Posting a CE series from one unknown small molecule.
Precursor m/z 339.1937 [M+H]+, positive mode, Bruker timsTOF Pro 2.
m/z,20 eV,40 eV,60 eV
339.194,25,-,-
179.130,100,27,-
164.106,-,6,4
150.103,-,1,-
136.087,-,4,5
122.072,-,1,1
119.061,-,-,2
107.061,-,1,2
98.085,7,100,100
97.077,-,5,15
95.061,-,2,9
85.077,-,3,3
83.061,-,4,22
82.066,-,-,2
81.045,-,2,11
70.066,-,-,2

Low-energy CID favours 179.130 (C9H15N4+), whereas high-energy CID favours 98.085 (C5H10N2+).
Which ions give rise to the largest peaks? 179.130 C9H15N4+; 98.085 C5H10N2+; 97.077 C5H9N2+; 83.061 C4H7N2+; 81.045 C4H5N2+. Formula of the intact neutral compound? C18H22N6O. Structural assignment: Cc1ccc(-c2noc(CN3CCN(Cc4ccn[nH]4)CC3)n2)cc1. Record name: 1-{[3-(4-methylphenyl)-1,2,4-oxadiazol-5-yl]methyl}-4-[(1H-pyrazol-5-yl)methyl]piperazine.
